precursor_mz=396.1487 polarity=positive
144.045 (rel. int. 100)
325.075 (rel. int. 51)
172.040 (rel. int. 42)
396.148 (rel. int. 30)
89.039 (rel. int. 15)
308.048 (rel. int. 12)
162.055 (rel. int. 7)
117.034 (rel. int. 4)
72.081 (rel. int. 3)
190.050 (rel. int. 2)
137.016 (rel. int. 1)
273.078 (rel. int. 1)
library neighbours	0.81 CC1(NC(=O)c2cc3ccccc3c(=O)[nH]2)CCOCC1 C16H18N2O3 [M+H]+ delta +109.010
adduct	[M+H]+
candidate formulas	C19H23ClFN3O3 (+0.6 ppm), C20H18F5N3 (-1.7 ppm), C22H22ClN3O2 (+3.5 ppm), C15H26F5NOS2 (+9.7 ppm); 129 CHNOPSFCl formulas within 10 ppm
formula	C22H22ClN3O2
precursor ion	C22H23ClN3O2+
groups	amide; tertiary amine; benzene ring; pyridine; pyrrolidine; aryl chloride
smiles	O=C(NCC(c1ccccc1Cl)N1CCCC1)c1cc2ccccc2c(=O)[nH]1
name	N-[2-(2-chlorophenyl)-2-(pyrrolidin-1-yl)ethyl]-1-oxo-1,2-dihydroisoquinoline-3-carboxamide
instrument	Bruker timsTOF Pro 2
collision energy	20/40/60 eV combined
ccs	196.4
